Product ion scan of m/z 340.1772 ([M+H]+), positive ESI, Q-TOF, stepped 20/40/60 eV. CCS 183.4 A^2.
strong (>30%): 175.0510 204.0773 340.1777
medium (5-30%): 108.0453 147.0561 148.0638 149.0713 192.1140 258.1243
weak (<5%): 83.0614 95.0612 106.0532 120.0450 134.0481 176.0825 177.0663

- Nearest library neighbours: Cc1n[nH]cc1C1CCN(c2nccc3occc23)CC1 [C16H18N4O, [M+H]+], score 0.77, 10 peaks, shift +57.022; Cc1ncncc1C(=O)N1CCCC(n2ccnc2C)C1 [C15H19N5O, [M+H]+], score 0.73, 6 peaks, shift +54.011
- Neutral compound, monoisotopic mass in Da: 339.1695
- Which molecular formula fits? C18H21N5O2
- Which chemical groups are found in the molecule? amide; methoxy; pyridine; piperidine; imidazole; pyrazole
- Candidate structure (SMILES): COc1ccn2c(C(=O)N3CCC(n4ccc(C)n4)CC3)cnc2c1
- What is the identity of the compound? 1-{7-methoxyimidazo[1,2-a]pyridine-3-carbonyl}-4-(3-methyl-1H-pyrazol-1-yl)piperidine
